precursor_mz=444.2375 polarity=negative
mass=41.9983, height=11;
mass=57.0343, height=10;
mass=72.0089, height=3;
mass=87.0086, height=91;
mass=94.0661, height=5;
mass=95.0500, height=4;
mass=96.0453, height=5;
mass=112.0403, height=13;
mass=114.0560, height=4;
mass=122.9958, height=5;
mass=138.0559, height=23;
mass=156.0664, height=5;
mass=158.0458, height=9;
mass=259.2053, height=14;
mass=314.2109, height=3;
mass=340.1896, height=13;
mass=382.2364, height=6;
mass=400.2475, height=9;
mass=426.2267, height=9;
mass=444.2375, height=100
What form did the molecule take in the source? [M-H]-
Deduce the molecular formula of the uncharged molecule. C25H35NO6
Diagnostic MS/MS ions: 41.9983 = cyanate
RDBE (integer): 9
Assigned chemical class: Lipids and lipid-like molecules > Prenol lipids > Sesquiterpenoids
Structure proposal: CC=C(C)C1C=CC2CC(C)CC(C)C2C1C(O)=C1C(=O)NC(CC(C)(O)C(=O)O)C1=O
Source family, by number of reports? Chaetomiaceae
Instrument: Orbitrap ID-X, MSn scans merged into one pseudo-MS2
Energy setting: NCE 20/30/40/45/60 merged
